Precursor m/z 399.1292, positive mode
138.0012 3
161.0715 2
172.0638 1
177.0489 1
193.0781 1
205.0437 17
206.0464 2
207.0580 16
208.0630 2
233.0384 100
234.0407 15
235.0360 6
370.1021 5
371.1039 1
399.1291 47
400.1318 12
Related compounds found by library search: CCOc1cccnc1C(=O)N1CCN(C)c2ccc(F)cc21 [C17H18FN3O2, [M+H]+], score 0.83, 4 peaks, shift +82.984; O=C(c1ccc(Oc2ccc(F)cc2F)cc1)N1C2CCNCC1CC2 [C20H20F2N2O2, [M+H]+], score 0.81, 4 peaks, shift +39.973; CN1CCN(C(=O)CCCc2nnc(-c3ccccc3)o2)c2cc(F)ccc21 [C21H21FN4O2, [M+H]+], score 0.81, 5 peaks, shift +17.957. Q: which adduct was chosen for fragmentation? [M+H]+. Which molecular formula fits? C20H19FN4O2S. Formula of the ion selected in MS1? C20H20FN4O2S+. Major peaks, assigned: 370.1021 C19H17FN3O2S+; 207.0580 C10H11N2OS+. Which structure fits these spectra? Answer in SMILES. Cc1c(C(=O)Nc2ccc3c(c2F)CCNC3)sc2nc3n(c(=O)c12)CCC3. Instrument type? Bruker timsTOF Pro 2. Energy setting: 20/40/60 eV combined. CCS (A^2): 209.3.
